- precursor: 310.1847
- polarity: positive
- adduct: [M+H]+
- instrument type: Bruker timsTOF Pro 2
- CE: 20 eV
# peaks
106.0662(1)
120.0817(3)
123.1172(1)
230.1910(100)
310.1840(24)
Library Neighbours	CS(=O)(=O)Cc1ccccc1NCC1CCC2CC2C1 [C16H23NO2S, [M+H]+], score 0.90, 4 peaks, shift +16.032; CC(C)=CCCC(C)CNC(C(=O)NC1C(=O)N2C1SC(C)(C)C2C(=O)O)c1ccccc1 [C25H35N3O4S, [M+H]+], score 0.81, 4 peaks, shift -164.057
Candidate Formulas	C10H27N7S2 (+1.6 ppm), C17H27NO2S (+3.8 ppm), C14H23N5O3 (-8.6 ppm); 15 CHNOPSFCl formulas within 10 ppm
Formula	C17H27NO2S
Smiles	CC1(C)CCCC(CNc2ccccc2CS(C)(=O)=O)C1
